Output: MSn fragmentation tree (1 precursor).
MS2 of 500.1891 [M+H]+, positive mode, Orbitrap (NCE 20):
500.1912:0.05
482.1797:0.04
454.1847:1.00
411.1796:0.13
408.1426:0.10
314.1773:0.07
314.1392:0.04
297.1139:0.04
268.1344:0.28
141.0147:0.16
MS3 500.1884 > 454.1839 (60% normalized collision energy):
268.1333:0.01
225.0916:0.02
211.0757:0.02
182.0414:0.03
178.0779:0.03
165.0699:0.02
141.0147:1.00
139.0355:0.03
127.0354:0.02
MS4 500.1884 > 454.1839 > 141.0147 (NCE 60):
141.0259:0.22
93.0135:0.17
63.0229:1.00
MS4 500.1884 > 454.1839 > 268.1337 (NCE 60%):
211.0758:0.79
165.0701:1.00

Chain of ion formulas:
C27H28F2NO6+ -(CH2O2)-> C26H26F2NO4+ -(C19H23NO3)-> C7H3F2O+
C27H28F2NO6+ -(CH2O2)-> C26H26F2NO4+ -(C9H8F2O2)-> C17H18NO2+
1. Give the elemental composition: C27H27F2NO6
2. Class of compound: Organic acids and derivatives > Carboxylic acids and derivatives > Amino acids, peptides, and analogues
3. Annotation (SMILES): CCOCc1cc(OC)c(-c2ccc(CC(NC(=O)c3c(F)cccc3F)C(=O)O)cc2)c(OC)c1
4. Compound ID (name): Firategrast
